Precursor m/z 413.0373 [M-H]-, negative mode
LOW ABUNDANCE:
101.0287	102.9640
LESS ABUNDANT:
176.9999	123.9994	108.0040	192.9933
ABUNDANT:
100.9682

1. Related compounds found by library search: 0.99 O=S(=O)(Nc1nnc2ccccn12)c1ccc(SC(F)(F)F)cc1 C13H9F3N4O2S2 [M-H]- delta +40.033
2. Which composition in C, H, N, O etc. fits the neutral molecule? C16H13F3N4O2S2
3. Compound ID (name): N-(1-benzyl-1H-1,2,3-triazol-4-yl)-4-[(trifluoromethyl)sulfanyl]benzene-1-sulfonamide
4. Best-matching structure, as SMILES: O=S(=O)(Nc1cn(Cc2ccccc2)nn1)c1ccc(SC(F)(F)F)cc1
5. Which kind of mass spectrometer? Bruker timsTOF Pro 2
6. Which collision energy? 60 eV
7. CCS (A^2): 190.3
